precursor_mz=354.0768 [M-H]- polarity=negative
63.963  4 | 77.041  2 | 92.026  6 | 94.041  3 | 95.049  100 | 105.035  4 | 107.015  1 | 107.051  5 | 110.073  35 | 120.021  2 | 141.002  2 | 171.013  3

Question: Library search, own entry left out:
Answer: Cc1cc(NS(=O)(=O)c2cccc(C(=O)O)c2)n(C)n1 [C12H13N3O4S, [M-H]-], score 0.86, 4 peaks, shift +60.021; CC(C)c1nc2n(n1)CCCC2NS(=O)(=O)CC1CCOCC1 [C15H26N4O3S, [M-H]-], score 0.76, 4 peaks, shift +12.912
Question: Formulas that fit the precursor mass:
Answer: C20H15F2NOS (-0.5 ppm), C14H17N3O6S (+0.8 ppm), C15H18NO7P (+5.6 ppm), C10H16F3N7S2 (-5.6 ppm), C23H11F2NO (+9.0 ppm); 111 CHNOPSFCl formulas within 10 ppm
Question: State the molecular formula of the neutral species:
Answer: C14H17N3O6S
Question: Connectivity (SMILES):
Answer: COc1cc(S(=O)(=O)N(C)c2ccn(C)n2)cc(C(=O)O)c1OC
Question: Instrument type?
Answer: Bruker timsTOF Pro 2
Question: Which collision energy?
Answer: 60 eV
Question: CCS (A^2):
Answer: 185.9
